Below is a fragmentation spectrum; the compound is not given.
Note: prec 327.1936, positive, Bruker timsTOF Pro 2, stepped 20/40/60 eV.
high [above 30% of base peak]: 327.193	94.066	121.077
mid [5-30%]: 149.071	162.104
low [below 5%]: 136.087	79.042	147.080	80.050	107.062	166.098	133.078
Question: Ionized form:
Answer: [M+H]+
Question: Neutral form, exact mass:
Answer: 326.1855
Question: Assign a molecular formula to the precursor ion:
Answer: C17H23N6O+
Question: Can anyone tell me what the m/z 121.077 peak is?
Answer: C7H9N2+
Question: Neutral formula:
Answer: C17H22N6O
Question: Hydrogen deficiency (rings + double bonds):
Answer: 10
Question: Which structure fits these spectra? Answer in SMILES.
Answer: CN(C)c1cc(C(=O)N2CCCC(c3ccnc(N)n3)C2)ccn1
Question: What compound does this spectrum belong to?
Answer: 4-{1-[2-(dimethylamino)pyridine-4-carbonyl]piperidin-3-yl}pyrimidin-2-amine
